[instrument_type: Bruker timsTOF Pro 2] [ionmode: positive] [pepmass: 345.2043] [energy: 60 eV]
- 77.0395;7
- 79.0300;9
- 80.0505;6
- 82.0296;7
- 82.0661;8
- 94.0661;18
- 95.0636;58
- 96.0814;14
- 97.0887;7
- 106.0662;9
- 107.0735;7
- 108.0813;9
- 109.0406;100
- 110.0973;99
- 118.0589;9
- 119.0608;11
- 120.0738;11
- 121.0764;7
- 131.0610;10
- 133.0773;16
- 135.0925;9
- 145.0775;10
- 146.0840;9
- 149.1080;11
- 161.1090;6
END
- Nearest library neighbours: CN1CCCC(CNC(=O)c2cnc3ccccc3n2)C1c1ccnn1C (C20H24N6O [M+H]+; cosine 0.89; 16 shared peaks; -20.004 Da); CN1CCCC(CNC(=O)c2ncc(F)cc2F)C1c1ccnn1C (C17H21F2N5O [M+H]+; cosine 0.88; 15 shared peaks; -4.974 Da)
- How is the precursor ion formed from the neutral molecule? [M+H]+
- Best-fit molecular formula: C17H24N6O2
- Elemental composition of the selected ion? C17H25N6O2+
- Count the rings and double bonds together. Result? 9
- Substructures: amide, methoxy, tertiary amine, piperidine, pyrazole
- Candidate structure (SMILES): COc1cncc(C(=O)NCC2CCCN(C)C2c2ccnn2C)n1
- So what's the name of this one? 6-methoxy-N-{[(2R,3S)-1-methyl-2-(1-methyl-1H-pyrazol-5-yl)piperidin-3-yl]methyl}pyrazine-2-carboxamide
